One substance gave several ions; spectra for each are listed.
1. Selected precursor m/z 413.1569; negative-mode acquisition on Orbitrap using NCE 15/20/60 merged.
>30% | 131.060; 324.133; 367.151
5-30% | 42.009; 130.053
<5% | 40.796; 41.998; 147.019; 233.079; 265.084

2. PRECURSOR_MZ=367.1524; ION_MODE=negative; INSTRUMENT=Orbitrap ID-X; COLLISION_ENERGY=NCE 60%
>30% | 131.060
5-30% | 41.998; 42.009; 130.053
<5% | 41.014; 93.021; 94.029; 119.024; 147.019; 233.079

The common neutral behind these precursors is 368.1587 from 413.1569 as [M+HCOO]-; 368.1597 from 367.1524 as [M-H]-.
1. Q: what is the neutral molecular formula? C18H20N6O3
2. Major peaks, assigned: from the [M+HCOO]- precursor, 367.151 C18H19N6O3-, 131.060 C8H7N2-, 130.053 C8H6N2-, 41.998 CNO-
3. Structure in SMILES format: COCCOc1cc(C(=O)NCc2nnnn2-c2ccc(C)cc2)ccn1
